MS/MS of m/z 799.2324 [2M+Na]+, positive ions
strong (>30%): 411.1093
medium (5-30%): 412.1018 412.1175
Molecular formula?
C18H20N4O4S
MS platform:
Bruker timsTOF Pro 2
CE:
40 eV
CCS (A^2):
264.5
